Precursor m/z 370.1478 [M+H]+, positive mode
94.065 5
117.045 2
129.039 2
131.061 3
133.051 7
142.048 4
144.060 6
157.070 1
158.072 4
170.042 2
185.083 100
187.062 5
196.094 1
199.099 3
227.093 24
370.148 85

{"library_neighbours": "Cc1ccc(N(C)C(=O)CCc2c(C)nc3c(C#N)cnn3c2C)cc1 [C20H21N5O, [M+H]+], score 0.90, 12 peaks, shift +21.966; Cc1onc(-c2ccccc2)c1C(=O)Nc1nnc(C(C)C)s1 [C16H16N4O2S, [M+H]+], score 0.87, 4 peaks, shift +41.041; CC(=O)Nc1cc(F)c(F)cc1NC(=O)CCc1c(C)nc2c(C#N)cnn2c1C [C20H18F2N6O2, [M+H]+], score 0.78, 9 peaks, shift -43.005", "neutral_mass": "369.1401", "formula": "C19H17F2N5O", "precursor_ion": "C19H18F2N5O+", "fragments": "227.093 C12H11N4O+, 158.072 C9H8N3+, 142.048 C7H6F2N+", "smiles": "Cc1nc2c(C#N)cnn2c(C)c1CCC(=O)N(C)c1cc(F)ccc1F", "instrument": "Bruker timsTOF Pro 2", "collision_energy": "stepped 20/40/60 eV", "ccs": "187.4"}
